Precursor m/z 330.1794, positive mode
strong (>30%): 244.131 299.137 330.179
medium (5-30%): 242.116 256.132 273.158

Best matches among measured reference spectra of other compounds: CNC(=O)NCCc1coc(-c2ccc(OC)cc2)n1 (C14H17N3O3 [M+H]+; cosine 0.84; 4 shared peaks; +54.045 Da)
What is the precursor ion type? [M+H]+
Candidate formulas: C16H22F3N3O (+1.9 ppm), C12H24N7O2P (-2.4 ppm), C11H25F2N5O2S (+7.4 ppm), C11H29ClN5O2P (-7.9 ppm), C15H30Cl2FNO (+10.0 ppm); 32 CHNOPSFCl formulas within 10 ppm
State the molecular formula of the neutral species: C16H22F3N3O
Top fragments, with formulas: 299.137 C15H18F3N2O+, 273.158 C14H20F3N2+, 256.132 C14H17F3N+, 244.131 C13H17F3N+, 242.116 C13H15F3N+
Which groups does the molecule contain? tertiary amine; urea; benzene ring; piperidine; trifluoromethyl
What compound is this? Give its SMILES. FC(F)(F)c1ccc(C2C(CNC(=O)NC)CCCN2C)cc1
MS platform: Bruker timsTOF Pro 2
Energy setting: 20 eV
Collision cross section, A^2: 176.9
